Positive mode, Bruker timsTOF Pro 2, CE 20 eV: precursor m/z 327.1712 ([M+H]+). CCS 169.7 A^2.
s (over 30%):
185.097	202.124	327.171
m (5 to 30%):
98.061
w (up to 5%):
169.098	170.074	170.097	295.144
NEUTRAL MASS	326.1630
FORMULA	C19H22N2O3
FRAGMENTS	202.124 C13H16NO+; 185.097 C13H13O+; 170.097 C12H12N+; 98.061 C5H8NO+
GROUPS	amide, lactam, methoxy, benzene ring
SMILES	COc1ccc2ccccc2c1CCNC(=O)C1CCCC(=O)N1
